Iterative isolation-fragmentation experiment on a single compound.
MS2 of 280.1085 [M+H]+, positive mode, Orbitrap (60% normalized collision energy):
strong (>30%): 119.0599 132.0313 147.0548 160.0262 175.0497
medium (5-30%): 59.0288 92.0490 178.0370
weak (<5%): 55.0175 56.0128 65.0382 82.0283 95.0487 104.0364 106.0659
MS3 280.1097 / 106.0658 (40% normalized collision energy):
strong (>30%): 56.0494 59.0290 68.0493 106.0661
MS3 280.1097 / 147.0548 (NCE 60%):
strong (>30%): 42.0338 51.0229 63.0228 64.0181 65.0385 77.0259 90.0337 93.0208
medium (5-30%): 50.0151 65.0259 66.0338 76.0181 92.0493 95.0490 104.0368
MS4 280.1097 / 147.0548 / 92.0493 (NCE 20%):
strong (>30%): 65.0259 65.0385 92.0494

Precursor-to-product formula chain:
C13H15FN3O3+, minus C9H6N2O2 gives C4H9FNO+
C13H15FN3O3+, minus C5H8FNO2 gives C8H7N2O+, minus C2HNO gives C6H6N+
MolecularFormula: C13H14FN3O3. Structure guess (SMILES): COc1cccc2c(C(=O)N3CC(F)(CO)C3)cnn12. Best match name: (3-fluoro-1-{7-methoxypyrazolo[1,5-a]pyridine-3-carbonyl}azetidin-3-yl)methanol.
